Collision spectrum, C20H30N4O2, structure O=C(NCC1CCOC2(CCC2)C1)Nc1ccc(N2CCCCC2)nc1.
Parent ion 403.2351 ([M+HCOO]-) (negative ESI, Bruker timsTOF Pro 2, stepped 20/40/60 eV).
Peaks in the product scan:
data <- data.frame(x = c(107.048, 133.064, 176.120, 357.230, 403.235),
  rel_int = c(4, 16, 100, 88, 4),
  ion = c(NA, "C9H9O-", "C10H14N3-", "C20H29N4O2-", NA))
